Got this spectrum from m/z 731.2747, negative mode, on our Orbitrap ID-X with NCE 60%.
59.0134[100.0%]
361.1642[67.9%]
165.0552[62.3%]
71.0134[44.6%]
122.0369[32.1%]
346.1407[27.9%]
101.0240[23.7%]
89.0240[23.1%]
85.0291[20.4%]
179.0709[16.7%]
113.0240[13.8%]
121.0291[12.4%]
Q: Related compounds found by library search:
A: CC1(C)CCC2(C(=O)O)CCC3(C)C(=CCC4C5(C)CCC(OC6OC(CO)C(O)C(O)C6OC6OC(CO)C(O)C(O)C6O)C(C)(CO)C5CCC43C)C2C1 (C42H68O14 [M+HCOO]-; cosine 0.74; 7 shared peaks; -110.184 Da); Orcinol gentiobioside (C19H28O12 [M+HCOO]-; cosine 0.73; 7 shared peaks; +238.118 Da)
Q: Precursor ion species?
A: [M+HCOO]-
Q: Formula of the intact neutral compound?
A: C32H46O16
Q: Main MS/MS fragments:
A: 361.1642 C20H25O6-, 346.1407 C19H22O6-, 122.0369 C7H6O2-, 101.0240 C4H5O3-, 89.0240 C3H5O3-, 85.0291 C4H5O2-, 71.0134 C3H3O2-, 59.0134 C2H3O2-
Q: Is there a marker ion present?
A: 113.0240 = hexuronic-acid or hexose ring fragment; 59.0134 = acetate or sugar cross-ring ion
Q: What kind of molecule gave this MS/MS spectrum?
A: Lignan glycosides
Q: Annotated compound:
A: Secoisolariciresinol diglucoside
Q: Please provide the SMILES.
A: COc1cc(CC(COC2OC(CO)C(O)C(O)C2O)C(COC2OC(CO)C(O)C(O)C2O)Cc2ccc(O)c(OC)c2)ccc1O
Q: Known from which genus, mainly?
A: Linum
